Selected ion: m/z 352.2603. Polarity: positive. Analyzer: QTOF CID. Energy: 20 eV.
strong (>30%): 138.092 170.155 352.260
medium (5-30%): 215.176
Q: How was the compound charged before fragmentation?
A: [M+H]+
Q: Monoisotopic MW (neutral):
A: 351.2522
Q: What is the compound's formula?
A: C19H33N3O3
Q: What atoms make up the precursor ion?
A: C19H34N3O3+
Q: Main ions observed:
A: 215.176 C11H23N2O2+, 170.155 C10H20NO+, 138.092 C8H12NO+
Q: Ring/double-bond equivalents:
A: 5
Q: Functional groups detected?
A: amide; tertiary amine; morpholine
Q: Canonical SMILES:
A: CCC(NC(=O)C(C(C)C)N1CC(C)OC(C)C1)c1c(C)noc1C
